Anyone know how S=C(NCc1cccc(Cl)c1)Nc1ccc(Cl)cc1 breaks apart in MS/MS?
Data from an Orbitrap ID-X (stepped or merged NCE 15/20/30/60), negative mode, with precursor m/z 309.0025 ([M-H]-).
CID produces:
strong (>30%): 181.9831 126.0110
medium (5-30%): 309.0028 275.0144 135.9952
weak (<5%): 57.9751 136.0219 150.0108 164.0166
